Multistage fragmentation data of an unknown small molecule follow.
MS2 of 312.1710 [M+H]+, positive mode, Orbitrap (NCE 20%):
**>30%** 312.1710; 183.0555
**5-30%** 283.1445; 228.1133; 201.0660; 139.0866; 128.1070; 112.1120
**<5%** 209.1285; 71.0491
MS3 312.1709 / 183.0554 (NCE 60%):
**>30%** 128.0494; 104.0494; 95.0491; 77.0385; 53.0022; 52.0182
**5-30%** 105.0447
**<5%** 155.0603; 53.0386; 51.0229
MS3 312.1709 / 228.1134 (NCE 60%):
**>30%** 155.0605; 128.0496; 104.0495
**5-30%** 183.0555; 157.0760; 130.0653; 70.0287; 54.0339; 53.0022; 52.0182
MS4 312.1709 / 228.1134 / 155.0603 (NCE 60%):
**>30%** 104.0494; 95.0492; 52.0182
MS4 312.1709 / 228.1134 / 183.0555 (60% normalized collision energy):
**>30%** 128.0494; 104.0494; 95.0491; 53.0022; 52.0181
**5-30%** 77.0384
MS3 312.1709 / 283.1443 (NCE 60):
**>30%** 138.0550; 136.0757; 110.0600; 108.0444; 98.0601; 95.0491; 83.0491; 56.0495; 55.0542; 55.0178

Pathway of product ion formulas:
C18H22N3O2+, minus C7H15NO gives C11H7N2O+
C18H22N3O2+, minus C5H8O gives C13H14N3O+, minus C3H7NO gives C10H7N2+
C18H22N3O2+, minus C5H8O gives C13H14N3O+, minus C2H7N gives C11H7N2O+
C18H22N3O2+, minus CH3N gives C17H19N2O2+
1. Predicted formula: C18H21N3O2
2. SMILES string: CCN(CC1CCCO1)C(=O)c1cnc(-c2ccccc2)nc1
